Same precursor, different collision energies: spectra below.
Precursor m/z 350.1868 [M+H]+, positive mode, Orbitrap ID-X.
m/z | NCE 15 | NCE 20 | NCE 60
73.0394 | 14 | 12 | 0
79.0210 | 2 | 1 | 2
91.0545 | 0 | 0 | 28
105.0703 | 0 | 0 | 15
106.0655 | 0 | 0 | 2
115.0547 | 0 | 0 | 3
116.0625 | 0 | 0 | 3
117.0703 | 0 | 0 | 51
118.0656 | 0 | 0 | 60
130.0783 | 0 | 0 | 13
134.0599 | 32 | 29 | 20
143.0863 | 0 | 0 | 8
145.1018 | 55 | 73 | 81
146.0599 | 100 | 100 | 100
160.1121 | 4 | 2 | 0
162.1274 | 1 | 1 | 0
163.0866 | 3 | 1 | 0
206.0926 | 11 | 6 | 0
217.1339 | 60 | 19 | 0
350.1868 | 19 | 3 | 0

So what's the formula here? C21H23N3O2. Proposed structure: O=C1Cc2cc(CNC(=O)NC3CCCCc4ccccc43)ccc2N1.
